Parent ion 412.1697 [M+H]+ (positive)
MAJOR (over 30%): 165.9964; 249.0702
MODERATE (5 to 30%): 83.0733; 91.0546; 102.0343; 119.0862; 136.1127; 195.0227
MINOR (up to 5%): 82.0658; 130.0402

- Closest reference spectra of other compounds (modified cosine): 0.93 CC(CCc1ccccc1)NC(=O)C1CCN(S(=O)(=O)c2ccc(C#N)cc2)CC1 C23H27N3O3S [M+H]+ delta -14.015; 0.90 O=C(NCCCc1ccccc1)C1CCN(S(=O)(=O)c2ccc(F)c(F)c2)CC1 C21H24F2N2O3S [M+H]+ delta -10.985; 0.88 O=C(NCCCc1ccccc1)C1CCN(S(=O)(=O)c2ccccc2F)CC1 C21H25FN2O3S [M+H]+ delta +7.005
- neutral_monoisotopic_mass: 411.1617
- Formula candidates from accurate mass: C30H21NO (+0.3 ppm), C22H25N3O3S (+1.9 ppm), C12H29ClF2N5O4P (+2.5 ppm), C19H27ClFN5S (-8.6 ppm), C13H26ClF4N5O3 (-8.8 ppm); 125 CHNOPSFCl formulas within 10 ppm
- What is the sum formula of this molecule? C22H25N3O3S
- Fragment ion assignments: 165.9964 C7H4NO2S+, 136.1127 C9H14N+, 102.0343 C7H4N+, 91.0546 C7H7+, 83.0733 C5H9N+
- Characteristic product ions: 91.0546 = benzyl/tropylium
- Top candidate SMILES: N#Cc1ccc(S(=O)(=O)N2CCC(C(=O)NCCCc3ccccc3)CC2)cc1
- MS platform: Bruker timsTOF Pro 2
- Collision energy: 40 eV
- Collision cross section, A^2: 198.7
